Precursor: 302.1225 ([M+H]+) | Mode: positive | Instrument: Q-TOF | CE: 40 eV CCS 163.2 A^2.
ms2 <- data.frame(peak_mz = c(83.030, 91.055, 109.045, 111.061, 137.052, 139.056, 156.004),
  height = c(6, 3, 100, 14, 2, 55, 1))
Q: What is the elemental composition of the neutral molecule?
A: C14H20FNO3S
Q: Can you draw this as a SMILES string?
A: CCCNC(=O)C(C)S(=O)Cc1cc(F)ccc1OC
